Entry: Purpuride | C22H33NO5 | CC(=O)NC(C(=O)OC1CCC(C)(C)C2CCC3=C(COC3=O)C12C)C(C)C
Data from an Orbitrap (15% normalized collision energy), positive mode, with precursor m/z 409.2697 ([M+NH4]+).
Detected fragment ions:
# 30-100%
160.0970,233.1541,392.2437
# 0-5%
114.0916,142.0865,409.2701
